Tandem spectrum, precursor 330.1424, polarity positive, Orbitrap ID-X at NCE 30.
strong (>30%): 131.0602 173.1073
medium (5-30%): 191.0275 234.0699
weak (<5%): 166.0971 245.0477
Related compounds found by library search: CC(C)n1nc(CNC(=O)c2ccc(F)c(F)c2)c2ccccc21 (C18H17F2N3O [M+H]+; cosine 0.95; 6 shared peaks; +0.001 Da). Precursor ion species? [M+H]+. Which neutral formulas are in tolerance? C15H18F3N3O2 (0.0 ppm), C10H24FN5O2S2 (-1.3 ppm), C16H22F2NO2P (-1.5 ppm), C10H16FN9O3 (-2.7 ppm); 27 CHNOPSFCl formulas within 5 ppm. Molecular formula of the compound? C15H18F3N3O2. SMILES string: c1cc(OC2CN(CC3CC(=O)N(C)C3)C2)cc(C(F)(F)F)n1.
